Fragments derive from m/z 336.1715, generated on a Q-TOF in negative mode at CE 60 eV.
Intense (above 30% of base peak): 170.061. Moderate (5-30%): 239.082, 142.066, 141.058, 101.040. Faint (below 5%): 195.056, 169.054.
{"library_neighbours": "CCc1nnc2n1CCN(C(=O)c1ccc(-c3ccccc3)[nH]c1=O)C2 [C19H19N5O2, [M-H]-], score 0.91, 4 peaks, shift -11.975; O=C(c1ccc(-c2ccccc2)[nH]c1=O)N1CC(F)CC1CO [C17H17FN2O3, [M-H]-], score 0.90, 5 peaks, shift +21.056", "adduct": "[M-H]-", "neutral_mass": "337.1790", "formula": "C20H23N3O2", "fragments": "239.082 C14H11N2O2-; 195.056 C12H7N2O-; 170.061 C11H8NO-; 169.054 C11H7NO-; 142.066 C10H8N-; 141.058 C10H7N-", "rdbe": "11", "smiles": "O=C(NC1CCN(C2CC2)CC1)c1ccc(-c2ccccc2)[nH]c1=O", "name": "N-(1-cyclopropylpiperidin-4-yl)-2-oxo-6-phenyl-1,2-dihydropyridine-3-carboxamide"}
